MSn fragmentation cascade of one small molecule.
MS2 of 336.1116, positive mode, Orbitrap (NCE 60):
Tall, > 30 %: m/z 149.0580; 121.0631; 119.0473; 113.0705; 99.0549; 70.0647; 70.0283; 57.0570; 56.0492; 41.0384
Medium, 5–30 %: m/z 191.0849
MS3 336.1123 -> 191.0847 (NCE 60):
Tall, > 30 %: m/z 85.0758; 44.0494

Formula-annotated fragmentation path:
C14H18N5O3S+ -(C7H3N3O)-> C7H15N2O2S+
- Determine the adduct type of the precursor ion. [M+H]+
- State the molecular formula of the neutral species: C14H17N5O3S
- Which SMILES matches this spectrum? O=C(c1ccc2nccn2n1)N1CCN(S(=O)(=O)C2CC2)CC1
